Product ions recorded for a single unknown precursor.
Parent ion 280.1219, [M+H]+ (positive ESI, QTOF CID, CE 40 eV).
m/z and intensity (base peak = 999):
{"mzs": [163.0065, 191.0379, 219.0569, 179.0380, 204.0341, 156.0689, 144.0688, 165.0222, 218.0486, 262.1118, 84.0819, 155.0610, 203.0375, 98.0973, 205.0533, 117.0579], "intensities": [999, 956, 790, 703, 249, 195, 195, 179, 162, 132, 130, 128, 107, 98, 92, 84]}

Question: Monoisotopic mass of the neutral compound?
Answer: 279.1138
Question: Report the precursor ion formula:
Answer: C14H19ClN3O+
Question: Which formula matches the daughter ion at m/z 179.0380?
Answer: C9H8ClN2+
Question: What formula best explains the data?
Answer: C14H18ClN3O
Question: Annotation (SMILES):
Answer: CC(O)CN1CCN(c2cc(Cl)ccc2C#N)CC1
Question: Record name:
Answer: 4-chloro-2-{4-[(2R)-2-hydroxypropyl]piperazin-1-yl}benzonitrile
